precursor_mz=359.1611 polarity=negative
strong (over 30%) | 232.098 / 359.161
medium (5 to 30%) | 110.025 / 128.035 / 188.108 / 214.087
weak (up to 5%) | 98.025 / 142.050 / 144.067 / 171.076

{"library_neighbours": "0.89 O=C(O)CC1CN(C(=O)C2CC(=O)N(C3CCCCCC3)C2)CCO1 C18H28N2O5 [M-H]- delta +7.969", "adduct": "[M-H]-", "neutral_mass": "360.1685", "formula": "C19H24N2O5", "fragments": "214.087 C13H12NO2-; 128.035 C5H6NO3-; 110.025 C5H4NO2-", "name": "2-{4-[5-oxo-1-(2-phenylethyl)pyrrolidine-3-carbonyl]morpholin-2-yl}acetic acid", "smiles": "O=C(O)CC1CN(C(=O)C2CC(=O)N(CCc3ccccc3)C2)CCO1", "instrument": "Bruker timsTOF Pro 2", "collision_energy": "20/40/60 eV combined", "ccs": "183.9"}
